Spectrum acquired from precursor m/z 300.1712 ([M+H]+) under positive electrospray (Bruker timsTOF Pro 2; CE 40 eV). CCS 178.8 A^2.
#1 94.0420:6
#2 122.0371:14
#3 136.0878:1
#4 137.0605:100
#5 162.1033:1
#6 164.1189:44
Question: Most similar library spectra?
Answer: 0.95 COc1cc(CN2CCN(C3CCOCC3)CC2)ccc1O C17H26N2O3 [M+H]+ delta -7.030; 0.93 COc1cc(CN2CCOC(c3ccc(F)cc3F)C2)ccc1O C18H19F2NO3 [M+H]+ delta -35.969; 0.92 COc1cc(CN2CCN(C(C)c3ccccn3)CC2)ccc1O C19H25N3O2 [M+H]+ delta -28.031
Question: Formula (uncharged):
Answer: C17H21N3O2
Question: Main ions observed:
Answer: 164.1189 C9H14N3+, 137.0605 C8H9O2+
Question: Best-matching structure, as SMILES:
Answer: COc1ccc(CNc2nc(C)nc3c2CCCC3)cc1O
